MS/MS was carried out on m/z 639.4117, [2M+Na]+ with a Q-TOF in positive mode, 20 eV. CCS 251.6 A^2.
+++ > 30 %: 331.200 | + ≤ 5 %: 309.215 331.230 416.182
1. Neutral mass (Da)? 308.2100
2. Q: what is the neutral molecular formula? C17H28N2O3
